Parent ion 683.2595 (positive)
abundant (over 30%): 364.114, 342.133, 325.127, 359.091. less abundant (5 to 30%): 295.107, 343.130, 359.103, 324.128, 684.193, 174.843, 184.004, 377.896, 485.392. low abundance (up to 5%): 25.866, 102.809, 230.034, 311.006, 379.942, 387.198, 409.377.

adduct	[2M+H]+
formula	C19H19NO5
fragments	342.133 C19H20NO5+
smiles	CC1Oc2ccccc2OC1C(=O)NCCc1cccc(C(=O)O)c1
instrument	Bruker timsTOF Pro 2
collision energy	20 eV
ccs	242.4
